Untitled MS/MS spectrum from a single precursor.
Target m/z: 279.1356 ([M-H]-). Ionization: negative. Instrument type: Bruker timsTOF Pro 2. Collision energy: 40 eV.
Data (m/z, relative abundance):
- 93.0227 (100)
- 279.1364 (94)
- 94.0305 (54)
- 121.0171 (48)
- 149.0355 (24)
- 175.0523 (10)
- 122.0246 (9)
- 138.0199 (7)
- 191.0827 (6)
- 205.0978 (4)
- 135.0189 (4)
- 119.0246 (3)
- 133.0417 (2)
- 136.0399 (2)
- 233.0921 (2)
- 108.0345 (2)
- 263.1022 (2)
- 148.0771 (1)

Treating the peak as [M-H]- leaves a neutral of 279.1356 + 1.0073 = 280.1429 Da.
Exam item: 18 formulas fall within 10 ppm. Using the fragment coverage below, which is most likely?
C14H20N2O4 +2.0 ppm, 99%
C11H21FN2O5 -2.0 ppm, 61%
C9H21ClN6O2 +5.1 ppm, 67%
C8H21N6O3P +5.7 ppm, 84%
C12H17FN6O -6.8 ppm, 75%
Fragment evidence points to C14H20N2O4; deviation +2.0 ppm, 6 rings plus double bonds.
Product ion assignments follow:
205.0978 C11H13N2O2-, loss of C3H6O2 (methyl acetate or propionic acid)
191.0827 C10H11N2O2-, loss of C4H8O2
175.0523 C9H7N2O2-, loss of C5H12O2
149.0355 C7H5N2O2-, loss of C7H14O2
135.0189 C6H3N2O2-, loss of C8H16O2
122.0246 C6H4NO2-, loss of C8H15NO2
121.0171 C6H3NO2-, loss of C8H16NO2
94.0305 C5H4NO-, loss of C9H15NO3
93.0227 C5H3NO-, loss of C9H16NO3
Parts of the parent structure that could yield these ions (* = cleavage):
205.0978 *CN(CC(*)(C)C)C(=O)c1ccc(O)nc1
191.0827 *N(CC(*)(C)C)C(=O)c1ccc(O)nc1
135.0189 *N(*)C(=O)c1ccc(O)nc1
122.0246 *C(=O)c1ccc(O)nc1
In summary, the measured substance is COCC1CN(C(=O)c2ccc(O)nc2)CC(C)(C)O1, of composition C14H20N2O4.
